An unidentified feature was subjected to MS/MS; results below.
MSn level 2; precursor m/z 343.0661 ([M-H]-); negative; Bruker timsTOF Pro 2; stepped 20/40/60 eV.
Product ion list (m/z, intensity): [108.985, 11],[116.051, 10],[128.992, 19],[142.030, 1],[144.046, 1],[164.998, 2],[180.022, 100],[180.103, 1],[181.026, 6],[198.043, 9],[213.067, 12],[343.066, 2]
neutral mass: 344.0728
fragments: 213.067 C12H9N2O2-, 198.043 C11H6N2O2-, 180.022 C9H7ClNO-, 128.992 C6H3ClF-, 116.051 C8H6N-, 108.985 C6H2Cl-
formula: C18H14ClFN2O2
rdbe: 12
groups: amide, benzene ring, aryl fluoride, aryl chloride, alkyne
name: 2-[1-(4-chloro-2-fluorophenyl)-N-methylformamido]-N-(3-ethynylphenyl)acetamide
smiles: c1cc(Cl)cc(F)c1C(=O)N(C)CC(=O)Nc1cccc(C#C)c1
